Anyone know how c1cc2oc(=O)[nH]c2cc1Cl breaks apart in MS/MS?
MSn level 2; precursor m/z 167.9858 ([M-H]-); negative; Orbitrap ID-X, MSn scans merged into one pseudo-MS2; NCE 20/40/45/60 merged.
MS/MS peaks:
[50.003, 6]; [76.019, 11]; [132.009, 57] C7H2NO2-; [167.986, 100] C7H3ClNO2-
